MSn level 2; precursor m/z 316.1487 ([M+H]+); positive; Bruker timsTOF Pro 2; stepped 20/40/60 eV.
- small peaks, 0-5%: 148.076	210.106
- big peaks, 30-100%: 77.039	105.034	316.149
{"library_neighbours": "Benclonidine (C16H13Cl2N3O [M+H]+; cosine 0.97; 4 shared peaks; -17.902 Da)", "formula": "C17H21N3OS", "precursor_ion": "C17H22N3OS+", "smiles": "n1cc(C(C)C)sc1N1CCN(C(=O)c2ccccc2)CC1"}
